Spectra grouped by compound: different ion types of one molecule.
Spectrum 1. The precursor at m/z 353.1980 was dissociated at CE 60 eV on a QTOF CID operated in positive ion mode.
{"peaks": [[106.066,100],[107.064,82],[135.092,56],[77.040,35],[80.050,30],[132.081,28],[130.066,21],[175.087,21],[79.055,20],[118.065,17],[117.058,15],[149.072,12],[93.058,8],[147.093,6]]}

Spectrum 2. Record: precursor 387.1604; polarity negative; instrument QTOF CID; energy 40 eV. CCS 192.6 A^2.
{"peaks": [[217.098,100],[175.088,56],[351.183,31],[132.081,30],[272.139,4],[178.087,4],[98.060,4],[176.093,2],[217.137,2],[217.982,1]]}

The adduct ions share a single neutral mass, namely 352.1907 from 353.1980 as [M+H]+; 352.1910 from 387.1604 as [M+Cl]-.
1. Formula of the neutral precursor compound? C20H24N4O2
2. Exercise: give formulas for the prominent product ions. from the [M+Cl]- precursor, 351.183 C20H23N4O2-; 272.139 C15H18N3O2-; 217.098 C12H13N2O2-; 175.088 C10H11N2O-; 132.081 C9H10N-
3. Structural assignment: CCN1C(=O)CCC(C(=O)NCc2ccc(C)nc2)C1c1ccncc1
